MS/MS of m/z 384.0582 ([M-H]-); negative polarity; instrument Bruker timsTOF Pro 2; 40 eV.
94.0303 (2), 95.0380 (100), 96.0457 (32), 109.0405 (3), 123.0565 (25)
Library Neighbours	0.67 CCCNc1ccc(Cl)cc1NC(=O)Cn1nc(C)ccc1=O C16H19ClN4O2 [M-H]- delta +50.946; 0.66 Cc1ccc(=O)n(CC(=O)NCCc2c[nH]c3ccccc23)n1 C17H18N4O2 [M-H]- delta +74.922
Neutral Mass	385.0652
Formula	C19H16ClN3O2S
Fragments	123.0565 C6H7N2O-
Smiles	n1(CC(=O)Nc2ccc(Sc3ccccc3Cl)cc2)nc(C)ccc1=O
